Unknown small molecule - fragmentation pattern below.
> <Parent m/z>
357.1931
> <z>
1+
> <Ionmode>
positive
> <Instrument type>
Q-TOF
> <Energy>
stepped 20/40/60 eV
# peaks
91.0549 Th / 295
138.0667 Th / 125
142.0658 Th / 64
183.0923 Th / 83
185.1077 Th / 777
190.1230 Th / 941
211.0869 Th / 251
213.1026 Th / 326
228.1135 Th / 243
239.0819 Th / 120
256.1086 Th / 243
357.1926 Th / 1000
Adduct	[M+H]+
Formula	C19H24N4O3
Smiles	Cn1cc(NC(=O)C(c2ccccc2)N2CCC(O)CC2)cc1C(N)=O
